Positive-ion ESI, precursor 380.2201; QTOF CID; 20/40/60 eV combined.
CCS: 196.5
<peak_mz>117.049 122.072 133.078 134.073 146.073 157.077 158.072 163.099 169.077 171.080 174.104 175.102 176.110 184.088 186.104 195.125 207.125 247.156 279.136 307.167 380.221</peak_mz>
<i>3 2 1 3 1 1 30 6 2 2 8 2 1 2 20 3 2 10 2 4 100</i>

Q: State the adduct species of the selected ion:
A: [M+H]+
Q: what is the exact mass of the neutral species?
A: 379.2121
Q: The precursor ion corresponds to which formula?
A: C20H26N7O+
Q: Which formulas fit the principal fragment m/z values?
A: 247.156 C13H19N4O+, 186.104 C11H12N3+, 158.072 C9H8N3+
Q: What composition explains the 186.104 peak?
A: C11H12N3+
Q: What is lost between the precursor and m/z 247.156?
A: C7H7N3
Q: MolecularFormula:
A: C20H25N7O
Q: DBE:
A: 12
Q: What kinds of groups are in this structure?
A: amide; aniline nitrogen; nitrile; pyridine; pyrrolidine; pyrimidine
Q: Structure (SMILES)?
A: Cc1cc(NC2CCN(c3nc(C(=O)N(C)C)nc(C)c3C)C2)ncc1C#N
